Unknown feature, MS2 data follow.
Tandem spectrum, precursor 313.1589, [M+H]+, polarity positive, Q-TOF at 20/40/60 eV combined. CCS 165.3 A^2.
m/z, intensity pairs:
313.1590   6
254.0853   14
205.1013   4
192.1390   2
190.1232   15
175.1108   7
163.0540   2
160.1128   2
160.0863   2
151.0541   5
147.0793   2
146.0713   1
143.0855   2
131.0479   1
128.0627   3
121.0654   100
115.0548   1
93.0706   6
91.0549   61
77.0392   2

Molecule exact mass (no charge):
312.1508
What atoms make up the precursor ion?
C15H25N2O3S+
Give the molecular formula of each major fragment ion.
190.1232 C12H16NO+; 121.0654 C8H9O+; 91.0549 C7H7+
Assignment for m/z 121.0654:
C8H9O+
Which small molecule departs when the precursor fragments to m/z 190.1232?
C3H9NO2S
Substructure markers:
91.0549 = benzyl/tropylium
Deduce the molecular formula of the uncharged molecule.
C15H24N2O3S
RDB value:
5
Which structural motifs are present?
methoxy; sulfonamide; benzene ring; pyrrolidine
Any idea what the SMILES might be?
N1(S(=O)(=O)NC(C)C)CCCC1Cc1ccccc1OC
